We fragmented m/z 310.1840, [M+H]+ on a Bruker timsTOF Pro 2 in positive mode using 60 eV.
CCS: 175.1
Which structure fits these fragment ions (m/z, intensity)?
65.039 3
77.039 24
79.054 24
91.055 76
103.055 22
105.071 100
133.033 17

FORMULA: C17H27NO2S
SMILES: CC(C)(C)CC(NCC1CCS(=O)(=O)C1)c1ccccc1
